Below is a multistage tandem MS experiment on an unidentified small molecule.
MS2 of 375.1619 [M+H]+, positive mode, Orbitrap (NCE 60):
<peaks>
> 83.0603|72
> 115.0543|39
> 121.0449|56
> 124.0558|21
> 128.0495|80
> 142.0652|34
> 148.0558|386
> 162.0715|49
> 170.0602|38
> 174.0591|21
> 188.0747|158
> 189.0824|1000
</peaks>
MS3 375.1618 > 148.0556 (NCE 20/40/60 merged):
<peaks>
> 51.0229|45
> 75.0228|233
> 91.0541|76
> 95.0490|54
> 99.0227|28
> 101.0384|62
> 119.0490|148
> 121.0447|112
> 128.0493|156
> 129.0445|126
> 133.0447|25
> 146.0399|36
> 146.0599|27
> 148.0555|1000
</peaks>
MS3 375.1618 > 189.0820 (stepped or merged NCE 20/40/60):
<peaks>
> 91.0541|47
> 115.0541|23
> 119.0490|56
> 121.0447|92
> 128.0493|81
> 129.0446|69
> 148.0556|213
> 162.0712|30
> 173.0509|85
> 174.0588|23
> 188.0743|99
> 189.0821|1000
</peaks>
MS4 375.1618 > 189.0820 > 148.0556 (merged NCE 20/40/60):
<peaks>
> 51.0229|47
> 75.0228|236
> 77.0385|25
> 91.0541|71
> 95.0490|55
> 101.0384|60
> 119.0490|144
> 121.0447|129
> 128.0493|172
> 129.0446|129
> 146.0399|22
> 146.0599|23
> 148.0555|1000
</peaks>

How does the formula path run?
C22H20FN4O+ -(C13H13N3O)-> C9H7FN+
C22H20FN4O+ -(C11H10N2O)-> C11H10FN2+ -(C2H3N)-> C9H7FN+
Question: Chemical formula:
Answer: C22H19FN4O
Question: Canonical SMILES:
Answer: Cn1ccnc1C(NC(=O)C1CC1c1ccc(C#N)cc1)c1ccccc1F
